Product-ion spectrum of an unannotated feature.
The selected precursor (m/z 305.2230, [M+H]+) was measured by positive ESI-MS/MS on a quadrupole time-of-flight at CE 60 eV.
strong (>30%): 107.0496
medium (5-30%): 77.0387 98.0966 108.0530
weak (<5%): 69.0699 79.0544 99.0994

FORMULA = C18H28N2O2
SMILES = CCCOc1ccc(CCC(=O)N2CCC(N)CC2C)cc1
